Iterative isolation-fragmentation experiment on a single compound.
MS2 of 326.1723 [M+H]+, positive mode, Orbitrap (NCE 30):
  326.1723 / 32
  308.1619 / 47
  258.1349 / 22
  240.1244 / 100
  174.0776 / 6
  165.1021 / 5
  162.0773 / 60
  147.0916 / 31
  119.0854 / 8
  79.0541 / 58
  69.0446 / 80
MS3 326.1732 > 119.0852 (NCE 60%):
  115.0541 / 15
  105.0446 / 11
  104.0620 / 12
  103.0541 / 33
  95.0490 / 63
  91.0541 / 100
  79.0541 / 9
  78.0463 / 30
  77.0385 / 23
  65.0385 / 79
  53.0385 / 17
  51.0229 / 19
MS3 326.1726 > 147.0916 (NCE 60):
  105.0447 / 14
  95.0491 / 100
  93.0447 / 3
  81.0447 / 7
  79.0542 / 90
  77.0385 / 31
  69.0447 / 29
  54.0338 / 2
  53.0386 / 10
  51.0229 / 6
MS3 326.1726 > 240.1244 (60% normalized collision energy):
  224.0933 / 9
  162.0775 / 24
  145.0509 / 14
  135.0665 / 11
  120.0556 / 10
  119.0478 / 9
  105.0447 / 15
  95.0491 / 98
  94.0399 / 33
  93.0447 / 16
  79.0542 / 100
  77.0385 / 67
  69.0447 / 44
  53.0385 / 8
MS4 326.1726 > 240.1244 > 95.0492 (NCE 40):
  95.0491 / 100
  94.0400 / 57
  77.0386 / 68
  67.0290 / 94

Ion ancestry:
C16H20N7O+ -(C7H9N5O)-> C9H11N2+
C16H20N7O+ -(C3H6N2O)-> C13H14N5+
FORMULA	C16H19N7O
NAME	rac-(1R,2R)-2-{[4-(1H-imidazol-1-yl)pyrimidin-2-yl]amino}-4-[(1H-pyrazol-1-yl)methyl]cyclopentan-1-ol
SMILES	c1cn(-c2ccnc(NC3CC(Cn4cccn4)CC3O)n2)cn1
